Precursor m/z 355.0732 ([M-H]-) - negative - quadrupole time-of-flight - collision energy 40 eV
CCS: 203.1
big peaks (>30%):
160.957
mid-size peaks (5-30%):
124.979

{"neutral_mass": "356.0807", "formula": "C15H18Cl2N4O2", "precursor_ion": "C15H17Cl2N4O2-", "smiles": "O=c1nc(C2CCCCN2CCOc2ccc(Cl)cc2Cl)[nH][nH]1"}
